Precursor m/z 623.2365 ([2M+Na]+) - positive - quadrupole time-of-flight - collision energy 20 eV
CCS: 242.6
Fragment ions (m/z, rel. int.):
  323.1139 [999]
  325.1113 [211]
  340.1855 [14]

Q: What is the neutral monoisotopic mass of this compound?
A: 300.1241
Q: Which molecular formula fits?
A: C14H21ClN2O3
Q: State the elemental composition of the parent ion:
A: C28H42Cl2N4NaO6+
